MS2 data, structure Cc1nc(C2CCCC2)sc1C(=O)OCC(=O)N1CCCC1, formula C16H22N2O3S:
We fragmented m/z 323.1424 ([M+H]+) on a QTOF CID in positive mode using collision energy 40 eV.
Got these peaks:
       m/z     Height        Ion
  194.0640        100 C10H12NOS+
   84.0812         76    C5H10N+
  166.0689         36   C9H12NS+
  168.0848         28   C9H14NS+
  323.1429         25 C16H23N2O3S+
  113.0427         14
  112.0759         11   C6H10NO+
   96.0812          7    C6H10N+
  212.0744          7 C10H14NO2S+
   70.9954          6
  196.0604          6
  208.0790          6 C11H14NOS+
  181.0922          6  C10H15NS+
  130.0869          5  C6H12NO2+
   70.0656          4     C4H8N+
  180.0847          4  C10H14NS+
  154.0688          3   C8H12NS+
   79.0547          2
  132.0807          2
